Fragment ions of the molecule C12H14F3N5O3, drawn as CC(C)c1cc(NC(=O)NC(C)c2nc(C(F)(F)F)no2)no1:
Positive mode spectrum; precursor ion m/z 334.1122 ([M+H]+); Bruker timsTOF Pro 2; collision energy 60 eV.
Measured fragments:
**MID (5-30%)** 67.0422 [C4H5N+], 68.0139, 80.0494 [C5H6N+], 85.0401 [C3H5N2O+], 92.0501, 99.0924 [C5H11N2+], 100.0765, 111.0197, 127.0866 [C6H11N2O+], 145.0208 [C5H3F2N2O+]
**HIGH (above 30% of base peak)** 69.0087 [C2HN2O+], 69.9929, 72.0812, 82.0657 [C5H8N+], 91.9947, 153.0662 [C7H9N2O2+]
